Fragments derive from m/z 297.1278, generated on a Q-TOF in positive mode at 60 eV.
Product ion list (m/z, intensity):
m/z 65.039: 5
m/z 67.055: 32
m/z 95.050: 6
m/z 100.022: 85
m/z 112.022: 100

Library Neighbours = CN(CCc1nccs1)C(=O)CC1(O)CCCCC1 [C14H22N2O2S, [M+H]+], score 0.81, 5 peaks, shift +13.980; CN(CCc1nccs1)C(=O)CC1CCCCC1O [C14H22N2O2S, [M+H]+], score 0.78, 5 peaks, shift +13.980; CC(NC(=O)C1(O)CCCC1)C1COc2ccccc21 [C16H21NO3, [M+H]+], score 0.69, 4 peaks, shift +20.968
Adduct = [M+H]+
Neutral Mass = 296.1195
Candidate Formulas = C11H19ClF2N4O (-3.5 ppm), C14H20N2O3S (+3.6 ppm), C13H22ClFO4 (+4.9 ppm), C11H16N6O4 (-9.4 ppm); 33 CHNOPSFCl formulas within 10 ppm
Formula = C14H20N2O3S
Groups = carboxylic acid, amide, thiazole
Smiles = CCN(CCc1nccs1)C(=O)C1CCC(C(=O)O)C1
Name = rac-(1R,3S)-3-{ethyl[2-(1,3-thiazol-2-yl)ethyl]carbamoyl}cyclopentane-1-carboxylic acid
